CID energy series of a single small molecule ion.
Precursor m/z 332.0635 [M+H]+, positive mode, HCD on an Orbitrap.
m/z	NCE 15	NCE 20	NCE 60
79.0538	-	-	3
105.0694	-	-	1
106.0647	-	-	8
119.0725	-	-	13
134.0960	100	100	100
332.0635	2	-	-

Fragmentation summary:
134.0960 C9H12N+; 119.0725 C8H9N+
Which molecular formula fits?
C17H18BrNO
Chemical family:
Carbonyl compounds
Q: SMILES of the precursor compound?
CCc1ccc(NCCC(=O)c2ccc(Br)cc2)cc1
